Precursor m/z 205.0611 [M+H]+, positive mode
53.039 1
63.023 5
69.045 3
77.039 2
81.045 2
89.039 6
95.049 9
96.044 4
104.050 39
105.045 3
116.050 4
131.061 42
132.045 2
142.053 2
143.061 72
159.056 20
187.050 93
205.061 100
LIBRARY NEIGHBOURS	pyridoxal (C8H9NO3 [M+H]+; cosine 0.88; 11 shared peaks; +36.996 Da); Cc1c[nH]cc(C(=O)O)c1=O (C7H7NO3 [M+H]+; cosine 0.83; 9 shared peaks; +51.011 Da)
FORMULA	C10H8N2O3
FRAGMENTS	187.050 C10H7N2O2+; 143.061 C9H7N2+; 131.061 C8H7N2+
GROUPS	carboxylic acid; phenol; benzene ring; imidazole
SMILES	OC(=O)c1cc(-n2ccnc2)ccc1O
INSTRUMENT	Orbitrap ID-X
COLLISION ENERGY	stepped or merged NCE 20/30/45/60
